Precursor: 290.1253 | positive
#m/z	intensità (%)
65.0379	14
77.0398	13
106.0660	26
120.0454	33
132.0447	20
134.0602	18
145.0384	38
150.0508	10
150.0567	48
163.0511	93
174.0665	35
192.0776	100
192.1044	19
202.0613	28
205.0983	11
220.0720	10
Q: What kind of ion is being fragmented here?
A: [M+H]+
Q: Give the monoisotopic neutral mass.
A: 289.1175
Q: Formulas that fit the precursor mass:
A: C13H15N5O3 (+1.8 ppm), C8H15F4N5O2 (+6.4 ppm), C12H19NO7 (+6.5 ppm), C11H12FN9 (-6.7 ppm); 26 CHNOPSFCl formulas within 10 ppm
Q: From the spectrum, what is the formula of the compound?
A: C13H15N5O3
Q: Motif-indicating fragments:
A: 77.0398 = phenyl
Q: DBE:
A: 9
Q: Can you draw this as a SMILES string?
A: CCCOC(=O)c1ccc(NC(=O)Cn2cnnn2)cc1
Q: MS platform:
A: Bruker timsTOF Pro 2
Q: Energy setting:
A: 20/40/60 eV combined
Q: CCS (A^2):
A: 181.6
